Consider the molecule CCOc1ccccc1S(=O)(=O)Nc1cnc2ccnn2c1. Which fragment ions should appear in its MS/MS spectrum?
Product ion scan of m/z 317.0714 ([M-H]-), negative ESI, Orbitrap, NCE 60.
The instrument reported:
ms2 = [(65.0144,8),(92.0259,18),(93.0345,13,"C6H5O-"),(105.0331,27),(108.0215,100),(118.0299,5),(131.0362,18,"C6H3N4-"),(132.0439,30,"C6H4N4-"),(133.0518,12,"C6H5N4-"),(156.9968,7,"C6H5O3S-"),(196.0515,36),(197.0593,48),(207.0670,7),(223.0624,35),(287.0247,26,"C12H7N4O3S-"),(289.0418,6,"C12H9N4O3S-")]
